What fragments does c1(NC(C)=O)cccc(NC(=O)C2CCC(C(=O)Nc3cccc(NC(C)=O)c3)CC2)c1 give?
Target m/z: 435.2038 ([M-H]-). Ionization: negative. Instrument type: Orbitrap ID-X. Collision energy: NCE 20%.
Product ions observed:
s (>30%): 285.1233 [C16H17N2O3-]. m (5-30%): 125.0711; 149.0711 [C8H9N2O-]; 351.1569; 435.2034 [C24H27N4O4-]. w (<5%): 350.1535.
